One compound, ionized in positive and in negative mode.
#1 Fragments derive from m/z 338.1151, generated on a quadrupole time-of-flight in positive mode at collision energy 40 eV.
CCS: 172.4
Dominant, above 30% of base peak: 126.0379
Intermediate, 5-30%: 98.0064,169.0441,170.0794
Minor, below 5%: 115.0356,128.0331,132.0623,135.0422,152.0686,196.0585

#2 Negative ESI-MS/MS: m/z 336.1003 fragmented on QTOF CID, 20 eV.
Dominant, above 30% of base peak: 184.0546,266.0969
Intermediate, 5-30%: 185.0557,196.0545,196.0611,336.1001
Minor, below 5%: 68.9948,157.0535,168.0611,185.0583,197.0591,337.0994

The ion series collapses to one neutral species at 337.1078 from 338.1151 as [M+H]+, 337.1076 from 336.1003 as [M-H]-.
Neutral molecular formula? C13H18F3N3O2S
Interpreted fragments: from the [M+H]+ precursor, 196.0585 C7H9F3NO2+, 170.0794 C6H11F3NO+, 152.0686 C6H9F3N+, 98.0064 C4H4NS+
Name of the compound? 4-hydroxy-N-[1-(1,3-thiazol-2-yl)propyl]-4-(trifluoromethyl)piperidine-1-carboxamide
Top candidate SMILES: CCC(NC(=O)N1CCC(O)(C(F)(F)F)CC1)c1nccs1
